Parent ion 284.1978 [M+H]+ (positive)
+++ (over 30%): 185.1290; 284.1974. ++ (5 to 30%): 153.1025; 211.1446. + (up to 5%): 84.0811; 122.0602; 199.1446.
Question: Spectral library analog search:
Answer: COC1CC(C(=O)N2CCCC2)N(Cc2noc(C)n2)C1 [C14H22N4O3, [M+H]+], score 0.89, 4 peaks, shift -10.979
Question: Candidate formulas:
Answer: C11H26FN3O4 (-0.7 ppm), C14H25N3O3 (+3.3 ppm), C12H22FN7 (-5.5 ppm), C9H26ClN7O (+6.3 ppm), C14H25F4N (-6.3 ppm); 9 CHNOPSFCl formulas within 10 ppm
Question: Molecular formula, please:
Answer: C14H25N3O3
Question: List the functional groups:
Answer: amide, methoxy, tertiary amine, pyrrolidine
Question: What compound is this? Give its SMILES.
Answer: C1CCCN1C(=O)C1CC(OC)CN1CCC(=O)NC
Question: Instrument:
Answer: Bruker timsTOF Pro 2
Question: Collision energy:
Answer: 20 eV
Question: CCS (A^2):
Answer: 163.6
